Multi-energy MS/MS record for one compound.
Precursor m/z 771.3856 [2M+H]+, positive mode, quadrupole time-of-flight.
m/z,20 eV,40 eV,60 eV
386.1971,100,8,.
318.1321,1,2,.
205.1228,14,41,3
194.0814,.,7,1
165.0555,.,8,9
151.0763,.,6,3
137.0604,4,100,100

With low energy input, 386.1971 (C22H28NO5+) is the prominent product ion; with high energy input, 137.0604 (C8H9O2+) is.
Question: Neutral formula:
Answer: C22H27NO5
Question: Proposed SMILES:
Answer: c1(CNC(=O)c2cc(OC)cc(OC)c2)ccc(OC2CCCC2)c(OC)c1
Question: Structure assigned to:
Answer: N-{[4-(cyclopentyloxy)-3-methoxyphenyl]methyl}-3,5-dimethoxybenzamide
